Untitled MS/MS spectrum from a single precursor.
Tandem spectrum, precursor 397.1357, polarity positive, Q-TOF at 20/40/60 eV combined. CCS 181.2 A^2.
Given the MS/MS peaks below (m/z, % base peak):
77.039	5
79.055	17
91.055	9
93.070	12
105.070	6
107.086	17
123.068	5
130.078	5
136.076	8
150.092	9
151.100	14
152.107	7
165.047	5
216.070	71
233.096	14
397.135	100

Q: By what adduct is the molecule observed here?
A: [M+H]+
Q: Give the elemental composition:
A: C19H25ClN2O3S
Q: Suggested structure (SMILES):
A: O=C(NCC1(c2cccc(Cl)c2)CC1)N1CCCC2(CCS(=O)(=O)C2)C1
